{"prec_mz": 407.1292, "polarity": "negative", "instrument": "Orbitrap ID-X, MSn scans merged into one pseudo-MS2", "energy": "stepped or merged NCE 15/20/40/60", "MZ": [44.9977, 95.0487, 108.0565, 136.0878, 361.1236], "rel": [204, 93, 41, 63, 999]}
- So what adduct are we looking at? [M+HCOO]-
- Identify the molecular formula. C18H20ClFN4O
- Formula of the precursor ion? C19H21ClFN4O3-
- What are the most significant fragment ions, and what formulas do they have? 361.1236 C18H19ClFN4O-, 136.0878 C7H10N3-, 95.0487 C4H5N3-
- Can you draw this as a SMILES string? Cc1nnc2n1CC(C(=O)NCC1(c3ccc(F)cc3Cl)CC1)CC2
